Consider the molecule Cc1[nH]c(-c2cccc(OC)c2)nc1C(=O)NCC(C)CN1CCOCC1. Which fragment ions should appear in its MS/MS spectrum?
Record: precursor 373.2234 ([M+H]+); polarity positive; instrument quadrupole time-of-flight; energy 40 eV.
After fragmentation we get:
ions <- data.frame(mz = c(142.124, 214.098, 215.083, 233.093, 244.109, 286.156),
  intensity = c(2, 14, 100, 3, 5, 23),
  ion = c("C8H16NO+", "C12H12N3O+", "C12H11N2O2+", NA, "C13H14N3O2+", "C16H20N3O2+"))
CCS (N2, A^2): 197.5
